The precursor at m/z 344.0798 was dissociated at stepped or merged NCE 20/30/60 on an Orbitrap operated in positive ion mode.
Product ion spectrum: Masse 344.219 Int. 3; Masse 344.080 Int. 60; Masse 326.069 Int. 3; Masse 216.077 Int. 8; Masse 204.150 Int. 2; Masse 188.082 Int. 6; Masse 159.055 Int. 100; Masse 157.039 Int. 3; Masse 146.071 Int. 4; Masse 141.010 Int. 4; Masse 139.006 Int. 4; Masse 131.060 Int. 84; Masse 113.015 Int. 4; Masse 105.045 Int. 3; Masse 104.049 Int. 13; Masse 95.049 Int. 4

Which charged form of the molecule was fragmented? [M+H]+. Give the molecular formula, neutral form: C17H14ClN3O3. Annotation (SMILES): O=C(COc1ccc(Cl)cc1)NCc1nccnc1-c1ccoc1.
